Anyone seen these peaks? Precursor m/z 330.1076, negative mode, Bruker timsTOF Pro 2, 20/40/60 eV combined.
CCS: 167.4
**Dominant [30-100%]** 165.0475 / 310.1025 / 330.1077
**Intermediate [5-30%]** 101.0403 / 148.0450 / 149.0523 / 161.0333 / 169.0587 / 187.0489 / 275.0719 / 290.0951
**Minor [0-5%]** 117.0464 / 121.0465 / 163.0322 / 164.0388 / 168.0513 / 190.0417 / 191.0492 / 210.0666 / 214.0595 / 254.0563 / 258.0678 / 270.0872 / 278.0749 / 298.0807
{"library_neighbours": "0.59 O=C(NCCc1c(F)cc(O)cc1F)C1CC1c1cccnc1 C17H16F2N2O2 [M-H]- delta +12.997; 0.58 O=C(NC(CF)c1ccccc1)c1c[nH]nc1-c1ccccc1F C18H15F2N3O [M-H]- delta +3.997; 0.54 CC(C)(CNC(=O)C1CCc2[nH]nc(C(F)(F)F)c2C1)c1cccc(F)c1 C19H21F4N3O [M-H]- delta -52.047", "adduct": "[M-H]-", "formula": "C14H16F3N3O3", "fragments": "310.1025 C14H14F2N3O3-; 275.0719 C13H10FN3O3-; 187.0489 C8H6F3N2-; 161.0333 C6H4F3N2-; 149.0523 C8H6FN2-", "rdbe": "7", "groups": "ester, amide, methoxy, pyrazole, trifluoromethyl", "name": "methyl 1-[3-(trifluoromethyl)-4,5,6,7-tetrahydro-1H-indazole-5-amido]cyclopropane-1-carboxylate", "smiles": "COC(=O)C1(NC(=O)C2CCc3[nH]nc(C(F)(F)F)c3C2)CC1"}
